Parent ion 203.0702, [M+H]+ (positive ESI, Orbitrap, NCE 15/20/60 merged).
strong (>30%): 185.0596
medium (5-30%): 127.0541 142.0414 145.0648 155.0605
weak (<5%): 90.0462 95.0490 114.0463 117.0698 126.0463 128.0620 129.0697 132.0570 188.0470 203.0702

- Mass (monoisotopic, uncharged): 202.0630
- Determine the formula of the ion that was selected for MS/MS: C12H11O3+
- Which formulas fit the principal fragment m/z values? 185.0596 C12H9O2+; 145.0648 C10H9O+; 142.0414 C10H6O+
- m/z 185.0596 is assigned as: C12H9O2+
- Which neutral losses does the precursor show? H2O (water) to 185.0596
- Formula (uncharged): C12H10O3
- In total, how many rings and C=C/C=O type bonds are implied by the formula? 8
- Present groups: carboxylic acid; methoxy; benzene ring
- Library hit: 3-Methoxy-2-naphthoic acid
- What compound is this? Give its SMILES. COc1cc2ccccc2cc1C(=O)O
